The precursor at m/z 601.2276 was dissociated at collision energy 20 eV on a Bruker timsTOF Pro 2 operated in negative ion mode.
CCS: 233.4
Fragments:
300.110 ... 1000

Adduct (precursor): [2M-H]-. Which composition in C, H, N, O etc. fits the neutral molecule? C14H15N5O3. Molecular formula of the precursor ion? C28H29N10O6-. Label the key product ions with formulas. 300.110 C14H14N5O3-.
